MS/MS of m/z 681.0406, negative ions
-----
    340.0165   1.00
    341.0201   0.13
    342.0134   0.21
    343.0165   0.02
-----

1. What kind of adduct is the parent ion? [2M-H]-
2. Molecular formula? C13H12ClN3O4S
3. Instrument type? Bruker timsTOF Pro 2
4. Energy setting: 20 eV
5. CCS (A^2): 233.1
